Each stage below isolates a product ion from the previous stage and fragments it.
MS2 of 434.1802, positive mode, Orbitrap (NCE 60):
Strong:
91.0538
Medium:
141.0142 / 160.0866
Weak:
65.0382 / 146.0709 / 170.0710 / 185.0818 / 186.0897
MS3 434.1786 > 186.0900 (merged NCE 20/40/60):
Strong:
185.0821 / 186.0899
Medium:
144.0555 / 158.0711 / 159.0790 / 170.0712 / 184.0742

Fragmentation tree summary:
C24H22F2N5O+ -(C14H12F2NO)-> C10H10N4+
{"adduct": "[M+H]+", "formula": "C24H21F2N5O", "smiles": "c1cc(F)cc(C(=O)N2CCC3(C2)Nc2cccnc2N=C3NCc2ccccc2)c1F"}
